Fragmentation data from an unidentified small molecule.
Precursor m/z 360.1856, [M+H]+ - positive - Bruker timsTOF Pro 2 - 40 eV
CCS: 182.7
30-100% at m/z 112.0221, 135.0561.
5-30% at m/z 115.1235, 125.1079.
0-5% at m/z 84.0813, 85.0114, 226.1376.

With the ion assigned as [M+H]+, the free molecule has mass 360.1856 - 1.0073 = 359.1783.
Elemental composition C18H25N5OS (+1.0 ppm, RDBE 9), picked from 48 formulas within 10 ppm.
Fragments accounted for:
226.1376 C11H20N3S+, loss of C7H6N2O
135.0561 C7H7N2O+, loss of C11H19N3S
125.1079 C7H13N2+, loss of C11H13N3OS
115.1235 C6H15N2+, loss of C12H11N3OS
112.0221 C5H6NS+, loss of C13H20N4O
Structure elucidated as Cc1ccc(NC(=O)N2CCC(CN(C)Cc3scnc3C)C2)cn1; its formula is C18H25N5OS.
